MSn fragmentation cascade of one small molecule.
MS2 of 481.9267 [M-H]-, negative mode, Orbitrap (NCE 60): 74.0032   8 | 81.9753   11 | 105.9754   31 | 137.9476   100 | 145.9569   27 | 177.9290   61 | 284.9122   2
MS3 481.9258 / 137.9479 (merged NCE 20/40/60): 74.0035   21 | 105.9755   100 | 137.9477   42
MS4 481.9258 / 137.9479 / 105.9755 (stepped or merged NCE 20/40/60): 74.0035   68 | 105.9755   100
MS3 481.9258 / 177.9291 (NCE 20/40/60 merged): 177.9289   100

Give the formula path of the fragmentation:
C18H10Cl2N3O3S3-, minus C13H10Cl2N2O3S gives C5NS2-, minus S gives C5NS-
C18H10Cl2N3O3S3-, minus C13H8N2O3S2 gives C5H2Cl2NS-
Formula	C18H11Cl2N3O3S3
Smiles	CS(=O)(=O)c1ccc(NC(=O)c2cc(C#N)c(Sc3c(Cl)cncc3Cl)s2)cc1
